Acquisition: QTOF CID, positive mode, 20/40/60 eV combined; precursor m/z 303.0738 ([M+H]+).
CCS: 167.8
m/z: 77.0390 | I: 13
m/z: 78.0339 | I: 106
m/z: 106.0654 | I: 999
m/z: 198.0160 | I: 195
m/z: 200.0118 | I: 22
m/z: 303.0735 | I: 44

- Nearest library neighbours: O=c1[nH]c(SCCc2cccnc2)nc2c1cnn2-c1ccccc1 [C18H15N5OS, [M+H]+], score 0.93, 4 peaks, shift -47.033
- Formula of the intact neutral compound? C14H14N4S2
- Best-matching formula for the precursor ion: C14H15N4S2+
- SMILES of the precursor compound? Cn1c(SCCc2ccccn2)nnc1-c1cccs1
- Give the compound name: 2-(2-{[4-methyl-5-(thiophen-2-yl)-4H-1,2,4-triazol-3-yl]sulfanyl}ethyl)pyridine
